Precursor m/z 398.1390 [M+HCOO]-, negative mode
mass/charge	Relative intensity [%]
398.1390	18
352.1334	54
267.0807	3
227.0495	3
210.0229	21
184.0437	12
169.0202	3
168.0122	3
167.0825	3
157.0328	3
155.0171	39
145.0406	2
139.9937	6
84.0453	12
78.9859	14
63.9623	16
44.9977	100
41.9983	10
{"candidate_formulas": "C16H23N3O4S (-0.4 ppm), C14H17F2N7O2 (-1.1 ppm), C9H17F6N7O (+2.6 ppm); 32 CHNOPSFCl formulas within 5 ppm", "formula": "C16H23N3O4S", "fragments": "352.1334 C16H22N3O4S-; 210.0229 C9H8NO3S-; 155.0171 C7H7O2S-", "neutral_losses": "CH2O2 (formic acid from the adduct) to 352.1334", "diagnostic_ions": "41.9983 = cyanate", "smiles": "c1cc(CNC(=O)NC(C)CN2CCCC2=O)ccc1S(C)(=O)=O", "name": "1-[(4-methanesulfonylphenyl)methyl]-3-[1-(2-oxopyrrolidin-1-yl)propan-2-yl]urea", "instrument": "Orbitrap ID-X, MSn scans merged into one pseudo-MS2", "collision_energy": "NCE 15/20/40/60 merged"}
